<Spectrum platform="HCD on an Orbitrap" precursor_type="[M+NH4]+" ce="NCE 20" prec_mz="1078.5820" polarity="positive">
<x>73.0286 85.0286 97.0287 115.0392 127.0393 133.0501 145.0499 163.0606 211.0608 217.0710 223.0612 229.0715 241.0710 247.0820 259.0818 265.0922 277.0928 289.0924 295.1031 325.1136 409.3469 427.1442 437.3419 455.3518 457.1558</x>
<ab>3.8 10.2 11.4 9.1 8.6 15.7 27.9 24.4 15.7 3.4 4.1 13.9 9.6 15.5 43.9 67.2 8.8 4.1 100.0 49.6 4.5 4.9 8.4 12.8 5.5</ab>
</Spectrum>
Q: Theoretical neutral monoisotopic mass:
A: 1060.5454
Q: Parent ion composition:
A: C52H88NO22+
Q: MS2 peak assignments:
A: 325.1136 C12H21O10+; 295.1031 C11H19O9+; 265.0922 C10H17O8+; 259.0818 C11H15O7+; 145.0499 C6H9O4+
Q: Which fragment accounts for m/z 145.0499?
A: C6H9O4+
Q: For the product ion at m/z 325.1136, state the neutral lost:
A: C40H67NO12
Q: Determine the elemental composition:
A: C52H84O22
Q: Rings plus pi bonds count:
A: 11
Q: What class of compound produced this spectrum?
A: Terpene glycosides
Q: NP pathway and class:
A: Terpenoids; Triterpenoids; Oleanane triterpenoids
Q: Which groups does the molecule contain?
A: carboxylic acid; alcohol; glycoside
Q: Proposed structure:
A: CC1(C)CCC2(C(=O)O)C(O)CC3(C)C(=CCC4C5(C)CCC(OC6OC(COC7OCC(O)C(O)C7OC7OCC(O)C(O)C7O)C(O)C(O)C6OC6OC(CO)C(O)C(O)C6O)C(C)(C)C5CCC43C)C2C1
